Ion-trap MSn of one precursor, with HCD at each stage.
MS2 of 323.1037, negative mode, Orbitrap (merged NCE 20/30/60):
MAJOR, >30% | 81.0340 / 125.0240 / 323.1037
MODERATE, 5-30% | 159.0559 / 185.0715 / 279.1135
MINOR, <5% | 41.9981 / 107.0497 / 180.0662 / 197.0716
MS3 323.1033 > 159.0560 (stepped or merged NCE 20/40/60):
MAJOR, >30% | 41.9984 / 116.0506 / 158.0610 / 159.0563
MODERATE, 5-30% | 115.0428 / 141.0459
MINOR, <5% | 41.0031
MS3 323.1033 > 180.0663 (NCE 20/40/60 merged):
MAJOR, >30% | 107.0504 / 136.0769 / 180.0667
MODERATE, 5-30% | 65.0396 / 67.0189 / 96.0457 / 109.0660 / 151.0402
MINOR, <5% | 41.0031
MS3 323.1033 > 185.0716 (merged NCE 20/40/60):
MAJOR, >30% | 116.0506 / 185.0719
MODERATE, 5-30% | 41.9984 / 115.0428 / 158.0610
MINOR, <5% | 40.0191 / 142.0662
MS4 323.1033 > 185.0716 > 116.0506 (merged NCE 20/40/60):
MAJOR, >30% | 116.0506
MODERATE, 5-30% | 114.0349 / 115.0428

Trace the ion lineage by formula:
C18H15N2O4- -(C9H8O3)-> C9H7N2O-
C18H15N2O4- -(C9H5NO)-> C9H10NO3-
C18H15N2O4- -(C7H6O3)-> C11H9N2O- -(C3H3NO)-> C8H6N-
{"adduct": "[M-H]-", "formula": "C18H16N2O4", "smiles": "Cc1cc(OC2CN(C(=O)c3ccc4[nH]ccc4c3)C2)cc(=O)o1"}
